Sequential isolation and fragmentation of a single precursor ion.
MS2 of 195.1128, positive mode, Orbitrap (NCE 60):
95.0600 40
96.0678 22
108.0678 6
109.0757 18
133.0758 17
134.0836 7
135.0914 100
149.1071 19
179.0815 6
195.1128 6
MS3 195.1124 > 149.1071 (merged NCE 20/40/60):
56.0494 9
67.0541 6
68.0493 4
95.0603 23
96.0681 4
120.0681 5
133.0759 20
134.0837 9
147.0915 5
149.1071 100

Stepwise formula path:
C10H15N2O2+ -(CH2O2)-> C9H13N2+
Question: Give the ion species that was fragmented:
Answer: [M+H]+
Question: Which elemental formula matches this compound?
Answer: C10H14N2O2
Question: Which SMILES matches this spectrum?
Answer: Cc1cn2c(n1)C(C)CC(C(=O)O)C2
